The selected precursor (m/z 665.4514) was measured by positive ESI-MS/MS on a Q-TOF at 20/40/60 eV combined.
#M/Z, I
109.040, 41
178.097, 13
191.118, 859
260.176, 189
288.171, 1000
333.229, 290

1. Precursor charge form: [2M+H]+
2. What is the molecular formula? C18H28N4O2
3. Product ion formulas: 333.229 C18H29N4O2+; 288.171 C16H22N3O2+; 260.176 C15H22N3O+; 191.118 C11H15N2O+; 109.040 C5H5N2O+
4. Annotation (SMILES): C1CCCC(n2ncc(C(=O)N3CCCC3C(=O)N(C)C)c2C)C1
